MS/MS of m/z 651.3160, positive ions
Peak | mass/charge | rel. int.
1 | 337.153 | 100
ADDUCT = [2M+Na]+
FORMULA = C18H22N2O3
INSTRUMENT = Bruker timsTOF Pro 2
COLLISION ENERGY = stepped 20/40/60 eV
CCS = 252.6
